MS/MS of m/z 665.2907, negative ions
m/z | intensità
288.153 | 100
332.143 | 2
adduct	[2M-H]-
neutral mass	333.1489
formula	C17H20FN3O3
instrument	Bruker timsTOF Pro 2
collision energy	40 eV
ccs	257.0
